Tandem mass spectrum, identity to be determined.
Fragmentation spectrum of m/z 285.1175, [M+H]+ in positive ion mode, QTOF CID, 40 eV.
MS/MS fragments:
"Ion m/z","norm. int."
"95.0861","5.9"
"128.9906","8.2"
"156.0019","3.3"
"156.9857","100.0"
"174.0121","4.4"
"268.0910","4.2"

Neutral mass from [M+H]+: 285.1175 - 1.0073 = 284.1102 Da.
Of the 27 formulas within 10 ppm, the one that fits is C14H18ClFN2O (+3.7 ppm, RDBE 6).
Top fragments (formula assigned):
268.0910 C14H16ClFNO+, loss of ammonia (H3N)
174.0121 C7H6ClFNO+, loss of C7H13N
156.9857 C7H3ClFO+, loss of C7H16N2
128.9906 C6H3ClF+, loss of C8H16N2O
95.0861 C7H11+, loss of C7H8ClFN2O
The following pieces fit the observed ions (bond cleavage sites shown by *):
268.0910 *CC(NC(=O)c1ccc(F)cc1Cl)C1CCCC1
174.0121 *NC(=O)c1ccc(F)cc1Cl
156.9857 *C(=O)c1ccc(F)cc1Cl
128.9906 *c1ccc(F)cc1Cl
Identified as N-(2-amino-1-cyclopentylethyl)-2-chloro-4-fluorobenzamide (C14H18ClFN2O); SMILES: NCC(NC(=O)c1ccc(F)cc1Cl)C1CCCC1
